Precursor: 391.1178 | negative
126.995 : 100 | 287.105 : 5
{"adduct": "[M+HCOO]-", "neutral_mass": "346.1197", "candidate_formulas": "C17H19ClN4O2 (-0.2 ppm), C12H16F2N6O4 (-1.5 ppm), C12H21F3N2O4S (+6.3 ppm); 86 CHNOPSFCl formulas within 10 ppm", "formula": "C17H19ClN4O2", "fragments": "126.995 C6H4ClO-", "smiles": "O=C(COc1ccccc1Cl)NCC1CCCN1c1cccnn1", "name": "2-(2-chlorophenoxy)-N-{[1-(pyridazin-3-yl)pyrrolidin-2-yl]methyl}acetamide", "instrument": "Bruker timsTOF Pro 2", "collision_energy": "40 eV", "ccs": "192.3"}
